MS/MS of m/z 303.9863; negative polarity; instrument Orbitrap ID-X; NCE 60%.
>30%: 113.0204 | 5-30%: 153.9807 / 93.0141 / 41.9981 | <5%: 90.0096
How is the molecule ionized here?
[M+Cl]-
Neutral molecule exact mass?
269.0167
Formula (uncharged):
C11H6ClF2N3O
For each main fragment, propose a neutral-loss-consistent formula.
153.9807 C5HClN3O-, 113.0204 C6H3F2-, 93.0141 C6H2F-, 90.0096 C4N3-, 41.9981 CNO-
Annotation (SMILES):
O=C(Nc1cnc(Cl)nc1)c1ccc(F)c(F)c1
